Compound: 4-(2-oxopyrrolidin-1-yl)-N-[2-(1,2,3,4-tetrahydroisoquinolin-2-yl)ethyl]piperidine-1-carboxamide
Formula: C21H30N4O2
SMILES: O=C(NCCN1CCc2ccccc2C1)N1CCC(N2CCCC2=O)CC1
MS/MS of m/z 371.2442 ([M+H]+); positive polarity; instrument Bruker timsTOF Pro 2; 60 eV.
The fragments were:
{"peaks": [[70.029, 5, "C3H4NO+"], [84.081, 10, "C5H10N+"], [86.060, 4, "C4H8NO+"], [96.081, 9, "C6H10N+"], [99.056, 100, "C4H7N2O+"], [105.070, 6, "C8H9+"], [117.070, 7, "C9H9+"], [119.086, 13, "C9H11+"], [124.076, 42, "C7H10NO+"], [133.089, 9, "C9H11N+"], [152.108, 28, "C9H14NO+"], [153.105, 8], [160.113, 6, "C11H14N+"], [169.134, 6, "C9H17N2O+"], [203.118, 17, "C12H15N2O+"], [238.155, 11, "C12H20N3O2+"]]}
